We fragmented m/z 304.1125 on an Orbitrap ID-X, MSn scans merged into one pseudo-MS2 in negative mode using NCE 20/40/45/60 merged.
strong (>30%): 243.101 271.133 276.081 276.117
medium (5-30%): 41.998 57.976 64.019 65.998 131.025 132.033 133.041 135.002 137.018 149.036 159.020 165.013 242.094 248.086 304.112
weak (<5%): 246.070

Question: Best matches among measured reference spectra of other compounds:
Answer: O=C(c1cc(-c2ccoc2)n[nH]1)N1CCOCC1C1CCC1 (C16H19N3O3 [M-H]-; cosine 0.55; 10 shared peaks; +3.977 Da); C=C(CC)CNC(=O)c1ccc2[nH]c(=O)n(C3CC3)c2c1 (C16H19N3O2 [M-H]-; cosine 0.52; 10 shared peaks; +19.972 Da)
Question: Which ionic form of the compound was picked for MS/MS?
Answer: [M-H]-
Question: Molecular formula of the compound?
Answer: C15H19N3O2S
Question: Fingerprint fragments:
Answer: 41.998 = cyanate
Question: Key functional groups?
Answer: amide, lactam, thioether, pyridine
Question: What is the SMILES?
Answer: CCC1(CNC(=O)c2cnc3c(c2)NC(=O)CS3)CCC1
